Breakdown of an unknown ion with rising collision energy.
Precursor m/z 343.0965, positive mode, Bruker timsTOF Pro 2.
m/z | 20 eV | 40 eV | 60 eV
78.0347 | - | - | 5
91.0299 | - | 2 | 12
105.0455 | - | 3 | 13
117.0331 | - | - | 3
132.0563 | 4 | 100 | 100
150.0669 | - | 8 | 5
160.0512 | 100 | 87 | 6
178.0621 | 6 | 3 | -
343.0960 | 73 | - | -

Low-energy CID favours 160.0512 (C8H6N3O+), whereas high-energy CID favours 132.0563 (C7H6N3+).
{"adduct": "[M+H]+", "fragments": "160.0512 C8H6N3O+, 132.0563 C7H6N3+", "formula": "C17H15ClN4O2", "smiles": "Clc1cccc2c1OC(C)CN2C(=O)c1ccnc2c1ncn2C"}
